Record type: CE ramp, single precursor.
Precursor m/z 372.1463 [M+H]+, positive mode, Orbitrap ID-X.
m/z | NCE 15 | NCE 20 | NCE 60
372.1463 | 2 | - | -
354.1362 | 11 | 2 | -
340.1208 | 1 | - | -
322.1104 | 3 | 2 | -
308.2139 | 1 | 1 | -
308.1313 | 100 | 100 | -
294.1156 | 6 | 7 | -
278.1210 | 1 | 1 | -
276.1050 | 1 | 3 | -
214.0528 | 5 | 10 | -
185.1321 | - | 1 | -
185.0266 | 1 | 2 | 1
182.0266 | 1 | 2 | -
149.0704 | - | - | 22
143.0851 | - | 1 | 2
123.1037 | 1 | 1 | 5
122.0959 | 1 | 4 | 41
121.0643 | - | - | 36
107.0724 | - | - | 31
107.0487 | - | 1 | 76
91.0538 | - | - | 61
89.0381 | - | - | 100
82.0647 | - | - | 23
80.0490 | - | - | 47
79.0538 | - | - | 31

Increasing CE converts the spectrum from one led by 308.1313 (C16H22NO3S+) to one led by 89.0381 (C7H5+).
Assign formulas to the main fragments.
354.1362 C17H24NO5S+; 308.1313 C16H22NO3S+; 214.0528 C9H12NO3S+; 122.0959 C8H12N+; 121.0643 C8H9O+; 107.0487 C7H7O+; 91.0538 C7H7+; 89.0381 C7H5+
Which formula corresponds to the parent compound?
C17H25NO6S
Give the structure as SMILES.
COCc1cccc(S(=O)(=O)N2CCC(O)(C(C)(C)C(=O)O)CC2)c1
